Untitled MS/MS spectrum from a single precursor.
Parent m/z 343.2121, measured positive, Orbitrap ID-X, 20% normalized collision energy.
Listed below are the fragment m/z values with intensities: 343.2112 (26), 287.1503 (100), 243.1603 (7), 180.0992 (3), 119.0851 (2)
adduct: [M+H]+
neutral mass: 342.2056
precursor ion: C19H27N4O2+
fragments: 287.1503 C15H19N4O2+, 243.1603 C14H19N4+, 180.0992 C8H12N4O+
neutral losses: C4H8 (butene) to 287.1503, C5H8O2 (a Boc group, as isobutene + CO2) to 243.1603
formula: C19H26N4O2
rdbe: 9
groups: carbamate, benzene ring, piperazine, pyrazole
smiles: n1(-c2ccccc2)nc(C)cc1N1CCN(C(=O)OC(C)(C)C)CC1
